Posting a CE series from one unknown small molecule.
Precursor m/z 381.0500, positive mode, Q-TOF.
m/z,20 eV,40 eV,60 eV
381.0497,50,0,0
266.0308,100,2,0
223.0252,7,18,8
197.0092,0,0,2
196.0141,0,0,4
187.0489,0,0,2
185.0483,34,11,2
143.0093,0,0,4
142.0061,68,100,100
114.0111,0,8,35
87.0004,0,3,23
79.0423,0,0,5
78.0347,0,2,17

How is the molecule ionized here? [M+H]+. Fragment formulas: 223.0252 C8H7ClF3N2+, 185.0483 C8H10ClN2O+, 142.0061 C6H5ClNO+. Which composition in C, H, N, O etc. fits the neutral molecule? C14H13Cl2F3N4O. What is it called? 4-chloro-N-(2-{[3-chloro-5-(trifluoromethyl)pyridin-2-yl]amino}ethyl)-1-methyl-1H-pyrrole-2-carboxamide. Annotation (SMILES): Cn1cc(Cl)cc1C(=O)NCCNc1ncc(C(F)(F)F)cc1Cl.
